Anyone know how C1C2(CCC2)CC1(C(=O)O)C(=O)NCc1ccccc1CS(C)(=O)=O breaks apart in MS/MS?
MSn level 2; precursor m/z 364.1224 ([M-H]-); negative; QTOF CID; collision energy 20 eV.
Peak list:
**strong (>30%)** 320.133 [C17H22NO3S-]
**medium (5-30%)** 78.986 [CH3O2S-], 240.140 [C16H18NO-]
**weak (<5%)** 364.123 [C18H22NO5S-]
CCS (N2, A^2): 187.4
